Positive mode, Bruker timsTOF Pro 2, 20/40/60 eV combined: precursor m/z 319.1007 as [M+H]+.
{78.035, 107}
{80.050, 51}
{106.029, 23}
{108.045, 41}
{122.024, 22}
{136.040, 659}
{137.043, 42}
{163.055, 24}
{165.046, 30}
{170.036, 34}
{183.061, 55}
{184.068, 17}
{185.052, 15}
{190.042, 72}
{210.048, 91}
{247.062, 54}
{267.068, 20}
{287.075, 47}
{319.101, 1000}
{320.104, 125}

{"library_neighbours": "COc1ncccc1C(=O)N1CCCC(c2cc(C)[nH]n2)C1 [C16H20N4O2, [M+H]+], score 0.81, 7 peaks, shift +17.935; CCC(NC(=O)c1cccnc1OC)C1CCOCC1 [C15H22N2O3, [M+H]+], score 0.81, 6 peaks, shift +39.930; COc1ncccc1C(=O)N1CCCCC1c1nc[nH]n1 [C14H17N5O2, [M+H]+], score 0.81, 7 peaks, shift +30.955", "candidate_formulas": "C15H12F2N4O2 (+1.9 ppm), C8H20FN4O4PS (+2.3 ppm), C10H15FN6O3S (+7.5 ppm); 68 CHNOPSFCl formulas within 10 ppm", "formula": "C15H12F2N4O2", "groups": "amide; methoxy; benzene ring; pyridine; imidazole", "smiles": "COc1ncccc1C(=O)Nc1ccc2[nH]c(C(F)F)nc2c1"}
